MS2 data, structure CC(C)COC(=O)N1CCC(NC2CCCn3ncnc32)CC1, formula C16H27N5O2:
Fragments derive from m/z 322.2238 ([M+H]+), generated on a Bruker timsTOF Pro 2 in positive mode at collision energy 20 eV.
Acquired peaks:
   mass/charge           Int.
=============================
       84.0809             57
      110.0967             62
      122.0714            136
      128.0709            147
      139.0982             66
      151.0981            121
      179.1288            106
      182.1178             60
      184.1329             27
      222.1715             46
      239.1493             24
      248.1511             78
      253.1916            232
      322.2244            999
Collision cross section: 175.4
